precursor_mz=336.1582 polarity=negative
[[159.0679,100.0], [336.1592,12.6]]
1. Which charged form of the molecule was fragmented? [M-H]-
2. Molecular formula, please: C17H19N7O
3. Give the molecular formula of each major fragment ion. 159.0679 C8H7N4-
4. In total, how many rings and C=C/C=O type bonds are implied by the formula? 12
5. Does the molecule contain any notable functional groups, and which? urea, pyridine, pyrazole
6. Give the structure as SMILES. Cn1ncc2c1CCCC2NC(=O)Nc1ccc(-n2cccn2)nc1
7. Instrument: Bruker timsTOF Pro 2
8. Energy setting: 20 eV
9. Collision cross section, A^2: 191.8
